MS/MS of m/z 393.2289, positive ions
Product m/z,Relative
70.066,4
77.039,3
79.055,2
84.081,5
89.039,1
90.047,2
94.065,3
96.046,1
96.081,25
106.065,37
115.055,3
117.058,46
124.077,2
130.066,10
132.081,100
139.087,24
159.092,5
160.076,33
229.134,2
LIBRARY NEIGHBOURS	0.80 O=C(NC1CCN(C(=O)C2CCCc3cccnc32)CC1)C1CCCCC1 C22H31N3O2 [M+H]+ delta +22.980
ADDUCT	[M+H]+
NEUTRAL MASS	392.2212
CANDIDATE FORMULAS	C23H28N4O2 (+1.0 ppm), C21H33N2O3P (-3.2 ppm), C19H34ClFN2O3 (-6.6 ppm), C16H33N4O5P (+7.1 ppm), C17H32F4O5 (+7.7 ppm); 54 CHNOPSFCl formulas within 10 ppm
FORMULA	C23H28N4O2
FRAGMENTS	160.076 C10H10NO+; 139.087 C7H11N2O+; 132.081 C9H10N+; 130.066 C9H8N+; 117.058 C8H7N+; 106.065 C7H8N+; 96.081 C6H10N+; 84.081 C5H10N+
SMILES	O=C(CN1CCC(NC(=O)C2CCCc3cccnc32)CC1)Nc1ccccc1
INSTRUMENT	Bruker timsTOF Pro 2
COLLISION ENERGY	60 eV
CCS	198.7
